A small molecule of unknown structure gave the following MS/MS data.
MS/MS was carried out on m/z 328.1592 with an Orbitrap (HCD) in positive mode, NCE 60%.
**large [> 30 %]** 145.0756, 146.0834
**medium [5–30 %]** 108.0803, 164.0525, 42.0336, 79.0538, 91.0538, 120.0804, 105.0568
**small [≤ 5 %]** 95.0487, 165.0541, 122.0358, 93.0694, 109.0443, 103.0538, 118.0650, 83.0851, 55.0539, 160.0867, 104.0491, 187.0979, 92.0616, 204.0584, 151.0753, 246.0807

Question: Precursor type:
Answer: [M+H]+
Question: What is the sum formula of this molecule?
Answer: C17H21N5S
Question: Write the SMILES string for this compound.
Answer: n1nc2sc(-c3cccc(N(C)C)c3)nn2c1C1CCCCC1
